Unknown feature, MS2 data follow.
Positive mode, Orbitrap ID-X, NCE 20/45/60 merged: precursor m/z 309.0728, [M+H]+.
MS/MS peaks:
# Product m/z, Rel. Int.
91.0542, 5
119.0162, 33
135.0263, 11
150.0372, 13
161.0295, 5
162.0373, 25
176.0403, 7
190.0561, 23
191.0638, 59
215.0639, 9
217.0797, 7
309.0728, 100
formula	C14H16N2O2S2
smiles	CN(c1nc(-c2ccccc2)cs1)C1CCS(=O)(=O)C1
